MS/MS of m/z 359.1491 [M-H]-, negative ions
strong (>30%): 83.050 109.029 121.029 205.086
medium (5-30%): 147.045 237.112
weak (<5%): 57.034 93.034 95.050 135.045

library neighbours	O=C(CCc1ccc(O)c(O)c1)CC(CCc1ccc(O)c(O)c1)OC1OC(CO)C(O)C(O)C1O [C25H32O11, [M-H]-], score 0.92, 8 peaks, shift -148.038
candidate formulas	C20H24O6 (-2.5 ppm), C16H20F4N4O (-2.6 ppm), C13H24N6O4S (-4.4 ppm); 39 CHNOPSFCl formulas within 5 ppm
formula	C20H24O6
fragments	237.112 C13H17O4-; 205.086 C12H13O3-; 121.029 C7H5O2-; 109.029 C6H5O2-; 83.050 C5H7O-
class	Diarylheptanoids / Linear diarylheptanoids
groups	ketone, phenol, methoxy, benzene ring
smiles	COC(CCC(=O)CCc1ccc(O)c(O)c1)Cc1ccc(O)c(O)c1
instrument	Orbitrap ID-X
collision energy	45% (normalized)
